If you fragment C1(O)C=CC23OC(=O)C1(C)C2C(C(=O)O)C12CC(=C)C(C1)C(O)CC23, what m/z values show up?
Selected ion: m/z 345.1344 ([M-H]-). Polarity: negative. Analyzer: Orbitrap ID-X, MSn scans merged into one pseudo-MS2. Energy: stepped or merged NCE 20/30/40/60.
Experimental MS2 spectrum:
(43.0188) 50 C2H3O-
(79.0553) 46 C6H7-
(83.0502) 40 C5H7O-
(170.0737) 97 C12H10O-
(184.0891) 129 C13H12O-
(195.1175) 25 C15H15-
(209.0967) 128 C15H13O-
(221.1330) 29 C17H17-
(227.1071) 53 C15H15O2-
(239.1433) 1000 C17H19O-
(257.1537) 91 C17H21O2-
(345.1322) 160 C19H21O6-
